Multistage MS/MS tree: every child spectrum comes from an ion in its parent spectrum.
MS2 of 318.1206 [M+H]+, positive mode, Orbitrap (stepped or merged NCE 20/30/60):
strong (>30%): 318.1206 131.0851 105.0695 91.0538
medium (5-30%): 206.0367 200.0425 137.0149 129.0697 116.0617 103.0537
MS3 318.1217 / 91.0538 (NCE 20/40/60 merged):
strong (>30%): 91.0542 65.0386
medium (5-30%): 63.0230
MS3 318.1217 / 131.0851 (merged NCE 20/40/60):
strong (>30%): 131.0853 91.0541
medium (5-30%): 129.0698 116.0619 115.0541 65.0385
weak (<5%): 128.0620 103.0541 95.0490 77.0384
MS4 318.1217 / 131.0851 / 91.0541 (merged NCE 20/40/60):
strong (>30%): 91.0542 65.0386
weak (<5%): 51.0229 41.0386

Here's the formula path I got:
C17H15F3N3+, minus C10H8F3N3 gives C7H7+
C17H15F3N3+, minus C7H4F3N3 gives C10H11+, minus C3H4 gives C7H7+
Composition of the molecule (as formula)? C17H14F3N3. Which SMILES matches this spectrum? CC1c2ccccc2CCN1c1ccc(C(F)(F)F)c(C#N)n1.
